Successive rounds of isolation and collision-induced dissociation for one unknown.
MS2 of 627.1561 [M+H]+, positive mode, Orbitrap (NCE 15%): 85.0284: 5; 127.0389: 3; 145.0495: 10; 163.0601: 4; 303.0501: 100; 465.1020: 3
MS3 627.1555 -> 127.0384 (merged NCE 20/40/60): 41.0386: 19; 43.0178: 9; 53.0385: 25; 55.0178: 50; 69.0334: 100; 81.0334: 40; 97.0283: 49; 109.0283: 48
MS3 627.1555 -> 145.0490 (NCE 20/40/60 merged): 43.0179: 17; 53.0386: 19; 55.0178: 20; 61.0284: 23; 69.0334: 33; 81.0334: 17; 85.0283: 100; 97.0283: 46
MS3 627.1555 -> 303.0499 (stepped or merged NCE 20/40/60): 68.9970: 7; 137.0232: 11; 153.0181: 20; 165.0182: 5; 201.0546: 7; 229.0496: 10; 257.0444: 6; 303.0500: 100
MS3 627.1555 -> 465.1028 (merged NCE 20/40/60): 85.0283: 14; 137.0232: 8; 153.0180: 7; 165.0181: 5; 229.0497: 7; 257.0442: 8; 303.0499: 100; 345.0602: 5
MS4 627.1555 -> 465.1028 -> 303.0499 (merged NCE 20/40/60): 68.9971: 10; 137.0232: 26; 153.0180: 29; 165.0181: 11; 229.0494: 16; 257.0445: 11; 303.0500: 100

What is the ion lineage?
C27H31O17+ -(C21H24O14)-> C6H7O3+
C27H31O17+ -(C21H22O13)-> C6H9O4+
C27H31O17+ -(C12H20O10)-> C15H11O7+
C27H31O17+ -(C6H10O5)-> C21H21O12+ -(C6H10O5)-> C15H11O7+
1. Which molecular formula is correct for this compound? C27H30O17
2. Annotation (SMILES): O=c1c(OC2OC(COC3OC(CO)C(O)C(O)C3O)C(O)C(O)C2O)c(-c2ccc(O)c(O)c2)oc2cc(O)cc(O)c12
3. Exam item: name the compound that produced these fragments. Quercetin 3-gentiobioside
4. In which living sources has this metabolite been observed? Vicia faba, Vachellia tortilis and others
